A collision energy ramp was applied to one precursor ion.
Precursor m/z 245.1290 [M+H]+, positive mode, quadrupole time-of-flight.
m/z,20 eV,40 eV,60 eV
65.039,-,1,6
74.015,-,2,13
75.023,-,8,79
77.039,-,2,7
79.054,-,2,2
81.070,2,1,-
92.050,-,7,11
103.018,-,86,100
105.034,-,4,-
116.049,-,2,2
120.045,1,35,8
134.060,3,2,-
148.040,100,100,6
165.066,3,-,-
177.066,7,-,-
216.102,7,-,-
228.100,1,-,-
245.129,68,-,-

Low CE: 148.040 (C8H6NO2+) most intense. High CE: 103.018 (C7H3O+) most intense.
FRAGMENTS	148.040 C8H6NO2+; 120.045 C7H6NO+; 103.018 C7H3O+; 92.050 C6H6N+; 75.023 C6H3+; 74.015 C6H2+
FORMULA	C14H16N2O2
NAME	4-(4-methylidenepiperidine-1-carbonyl)benzamide
SMILES	C=C1CCN(C(=O)c2ccc(C(N)=O)cc2)CC1
